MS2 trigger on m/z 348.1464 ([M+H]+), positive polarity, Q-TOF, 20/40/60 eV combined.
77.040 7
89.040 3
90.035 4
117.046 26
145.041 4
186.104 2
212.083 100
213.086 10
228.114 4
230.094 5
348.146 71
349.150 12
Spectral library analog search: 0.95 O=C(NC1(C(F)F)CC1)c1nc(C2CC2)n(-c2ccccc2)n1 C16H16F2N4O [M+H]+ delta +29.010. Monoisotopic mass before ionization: 347.1382. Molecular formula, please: C19H17N5O2. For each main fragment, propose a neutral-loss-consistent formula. 212.083 C12H10N3O+; 145.041 C8H5N2O+; 117.046 C7H5N2+; 90.035 C6H4N+; 77.040 C6H5+. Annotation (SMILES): O=C(c1nc(C2CC2)n(-c2ccccc2)n1)N1CCOc2ncccc21.
